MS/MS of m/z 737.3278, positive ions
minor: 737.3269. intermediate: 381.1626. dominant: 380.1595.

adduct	[2M+Na]+
neutral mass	357.1689
formula	C19H23N3O4
precursor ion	C38H46N6NaO8+
instrument	Bruker timsTOF Pro 2
collision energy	20/40/60 eV combined
ccs	261.2
